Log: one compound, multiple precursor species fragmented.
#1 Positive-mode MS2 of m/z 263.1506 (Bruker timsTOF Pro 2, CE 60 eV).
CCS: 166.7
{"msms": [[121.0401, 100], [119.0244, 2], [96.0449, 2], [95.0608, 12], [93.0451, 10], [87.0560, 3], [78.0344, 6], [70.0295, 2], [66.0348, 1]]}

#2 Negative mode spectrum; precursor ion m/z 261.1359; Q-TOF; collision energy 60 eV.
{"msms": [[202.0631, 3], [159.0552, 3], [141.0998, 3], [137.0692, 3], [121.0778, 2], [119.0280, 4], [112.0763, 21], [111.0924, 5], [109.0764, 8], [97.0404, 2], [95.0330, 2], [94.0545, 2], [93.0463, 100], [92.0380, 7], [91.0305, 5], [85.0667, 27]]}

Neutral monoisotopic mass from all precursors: 262.1433 from 263.1506 as [M+H]+; 262.1432 from 261.1359 as [M-H]-.
1. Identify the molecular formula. C13H18N4O2
2. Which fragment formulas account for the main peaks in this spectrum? from the [M+H]+ precursor, 121.0401 C6H5N2O+; 95.0608 C5H7N2+; 93.0451 C5H5N2+; 87.0560 C3H7N2O+; 78.0344 C5H4N+
3. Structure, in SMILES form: CC(C)C1C(=O)NCCN1C(=O)Nc1ccncc1
